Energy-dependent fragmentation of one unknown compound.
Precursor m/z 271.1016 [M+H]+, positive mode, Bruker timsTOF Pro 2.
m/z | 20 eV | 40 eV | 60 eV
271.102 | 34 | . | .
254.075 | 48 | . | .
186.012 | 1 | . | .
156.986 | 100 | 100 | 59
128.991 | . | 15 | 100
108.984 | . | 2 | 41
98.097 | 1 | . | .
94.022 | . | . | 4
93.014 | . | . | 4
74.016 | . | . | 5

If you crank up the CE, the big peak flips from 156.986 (C7H3ClFO+) to 128.991 (C6H3ClF+).
{"fragments": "254.075 C13H14ClFNO+, 156.986 C7H3ClFO+, 128.991 C6H3ClF+, 108.984 C6H2Cl+", "formula": "C13H16ClFN2O", "smiles": "NCC1CCN(C(=O)c2ccc(Cl)cc2F)CC1", "name": "1-[1-(4-chloro-2-fluorobenzoyl)piperidin-4-yl]methanamine"}
